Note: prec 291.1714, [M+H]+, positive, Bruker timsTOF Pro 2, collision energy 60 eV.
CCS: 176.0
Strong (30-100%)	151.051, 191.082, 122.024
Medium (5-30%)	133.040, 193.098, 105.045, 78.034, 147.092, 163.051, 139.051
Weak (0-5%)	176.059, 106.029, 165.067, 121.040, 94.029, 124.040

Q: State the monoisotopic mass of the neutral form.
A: 290.1630
Q: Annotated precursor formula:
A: C16H23N2O3+
Q: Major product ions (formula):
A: 193.098 C10H13N2O2+; 191.082 C10H11N2O2+; 151.051 C7H7N2O2+; 133.040 C7H5N2O+; 122.024 C6H4NO2+
Q: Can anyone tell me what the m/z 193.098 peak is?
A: C10H13N2O2+
Q: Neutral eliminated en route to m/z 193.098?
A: C6H10O
Q: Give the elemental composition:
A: C16H22N2O3
Q: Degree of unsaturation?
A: 7
Q: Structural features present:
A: ester; methoxy; aniline nitrogen; pyridine; pyrrolidine
Q: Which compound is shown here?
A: (1S,2S)-2-methoxycyclopentyl 6-(pyrrolidin-1-yl)pyridine-3-carboxylate
Q: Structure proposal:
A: COC1CCCC1OC(=O)c1ccc(N2CCCC2)nc1
